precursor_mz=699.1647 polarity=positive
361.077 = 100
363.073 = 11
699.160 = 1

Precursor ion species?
[2M+Na]+
Neutral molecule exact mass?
338.0871
What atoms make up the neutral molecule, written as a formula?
C14H18N4O2S2
Which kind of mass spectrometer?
Bruker timsTOF Pro 2
Collision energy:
20 eV
Collision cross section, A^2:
260.8
